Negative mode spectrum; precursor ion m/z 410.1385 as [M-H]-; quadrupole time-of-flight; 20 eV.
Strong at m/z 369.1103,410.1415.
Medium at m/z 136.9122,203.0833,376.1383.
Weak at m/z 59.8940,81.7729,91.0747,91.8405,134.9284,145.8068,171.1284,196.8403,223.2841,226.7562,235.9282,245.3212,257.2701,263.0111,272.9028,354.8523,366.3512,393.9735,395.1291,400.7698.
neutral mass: 411.1462
precursor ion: C21H21ClN5O2-
fragments: 203.0833 C11H11N2O2-
formula: C21H22ClN5O2
rdbe: 13
groups: amide; urea; benzene ring; imidazole; aryl chloride
smiles: Cc1ccc(CNC(=O)NCC(=O)NCc2c(Cl)cccc2-n2ccnc2)cc1
